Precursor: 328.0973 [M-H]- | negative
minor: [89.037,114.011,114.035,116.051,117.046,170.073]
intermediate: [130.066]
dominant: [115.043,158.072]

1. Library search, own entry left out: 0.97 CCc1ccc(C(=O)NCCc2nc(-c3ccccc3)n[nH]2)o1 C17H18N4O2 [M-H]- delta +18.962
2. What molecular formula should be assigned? C16H16ClN5O
3. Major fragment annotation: 170.073 C10H8N3-; 158.072 C9H8N3-
4. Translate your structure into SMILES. Cn1cc(Cl)cc1C(=O)NCCc1nc(-c2ccccc2)n[nH]1
5. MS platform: Bruker timsTOF Pro 2
6. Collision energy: 60 eV
7. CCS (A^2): 191.0
